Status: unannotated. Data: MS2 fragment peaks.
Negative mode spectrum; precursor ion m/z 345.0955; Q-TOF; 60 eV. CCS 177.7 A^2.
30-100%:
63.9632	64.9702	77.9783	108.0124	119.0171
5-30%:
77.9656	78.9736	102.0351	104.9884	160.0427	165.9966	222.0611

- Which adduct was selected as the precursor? [M-H]-
- what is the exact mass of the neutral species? 346.1021
- What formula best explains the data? C14H22N2O4S2
- Can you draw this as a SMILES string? CC(NS(=O)(=O)CC1CC1)c1cccc(S(=O)(=O)N(C)C)c1
